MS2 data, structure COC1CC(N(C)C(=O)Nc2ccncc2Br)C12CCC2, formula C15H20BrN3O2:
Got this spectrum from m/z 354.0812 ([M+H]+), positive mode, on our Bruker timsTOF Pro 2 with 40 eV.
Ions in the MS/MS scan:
77.0397 (21) <C6H5+>,
91.0556 (32) <C7H7+>,
93.0710 (41) <C7H9+>,
94.0661 (6) <C6H8N+>,
95.0869 (14) <C7H11+>,
102.0560 (11),
122.0972 (13) <C8H12N+>,
125.0970 (15) <C8H13O+>,
172.9710 (7) <C5H6BrN2+>,
173.9550 (6),
186.9884 (4),
198.9509 (100) <C6H4BrN2O+>
